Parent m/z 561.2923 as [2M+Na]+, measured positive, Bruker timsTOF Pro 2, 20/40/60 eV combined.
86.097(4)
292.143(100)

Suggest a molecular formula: C16H19N3O. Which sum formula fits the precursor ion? C32H38N6NaO2+. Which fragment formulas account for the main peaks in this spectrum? 292.143 C16H19N3NaO+; 86.097 C5H12N+. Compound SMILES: c1ccc(C(=O)N2CCCC(N)C2)c2nc(C)ccc12.
